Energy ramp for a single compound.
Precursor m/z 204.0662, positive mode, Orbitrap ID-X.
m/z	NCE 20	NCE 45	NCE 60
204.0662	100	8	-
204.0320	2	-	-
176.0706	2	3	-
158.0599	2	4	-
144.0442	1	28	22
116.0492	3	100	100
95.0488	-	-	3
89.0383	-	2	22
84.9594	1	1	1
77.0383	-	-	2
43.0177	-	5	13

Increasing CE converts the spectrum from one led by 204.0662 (C11H10NO3+) to one led by 116.0492 (C8H6N+).
Which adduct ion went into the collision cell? [M+H]+. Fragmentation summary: 144.0442 C9H6NO+; 116.0492 C8H6N+. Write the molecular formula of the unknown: C11H9NO3. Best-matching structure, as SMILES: Cc1oc(-c2ccccc2)nc1C(=O)O.
